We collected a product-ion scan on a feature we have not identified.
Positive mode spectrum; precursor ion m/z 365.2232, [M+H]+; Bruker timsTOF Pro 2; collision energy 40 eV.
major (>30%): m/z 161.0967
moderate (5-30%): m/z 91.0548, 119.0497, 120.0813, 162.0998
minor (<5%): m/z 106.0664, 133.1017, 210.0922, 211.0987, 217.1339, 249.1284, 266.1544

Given [M+H]+, one obtains M = 365.2232 - 1.0073 = 364.2159 Da.
At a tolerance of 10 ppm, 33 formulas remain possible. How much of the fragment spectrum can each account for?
C20H29FN2O3 -0.8 ppm, 90%
C23H28N2O2 +2.3 ppm, 92%
C16H25FN8O +6.6 ppm, 92%
C20H32N2O2S -6.9 ppm, 88%
Rather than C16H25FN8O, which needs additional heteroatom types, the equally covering C23H28N2O2 is selected (+2.3 ppm, RDBE 11).
Assign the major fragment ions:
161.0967 C11H13O+, loss of C12H16N2O
120.0813 C8H10N+, loss of C15H19NO2
119.0497 C8H7O+, loss of C15H22N2O
91.0548 C7H7+, loss of C16H22N2O2; benzyl/tropylium
Rough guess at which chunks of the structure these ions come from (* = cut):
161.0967 *Cc1cccc2c1OC(C)(C)C2
120.0813 *CNc1cccc(C*)c1
91.0548 *Cc1cccc(*)c1
These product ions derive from CC1(C)Cc2cccc(CNc3cccc(CN4CCCCC4=O)c3)c2O1, molecular formula C23H28N2O2.
